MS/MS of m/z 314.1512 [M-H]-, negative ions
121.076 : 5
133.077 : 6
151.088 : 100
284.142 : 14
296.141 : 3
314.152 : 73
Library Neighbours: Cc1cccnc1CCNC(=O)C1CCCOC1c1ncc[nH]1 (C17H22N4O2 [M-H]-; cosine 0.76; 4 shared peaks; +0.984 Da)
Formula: C17H21N3O3
Fragments: 296.141 C17H18N3O2-, 284.142 C16H18N3O2-, 151.088 C8H11N2O-, 133.077 C8H9N2-, 121.076 C7H9N2-
Rdbe: 9
Smiles: O=C(NCc1cccc(CO)c1)C1CCCOC1c1ncc[nH]1
Name: (2R,3R)-N-{[3-(hydroxymethyl)phenyl]methyl}-2-(1H-imidazol-2-yl)oxane-3-carboxamide
Instrument: Bruker timsTOF Pro 2
Collision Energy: 20 eV
Ccs: 170.8
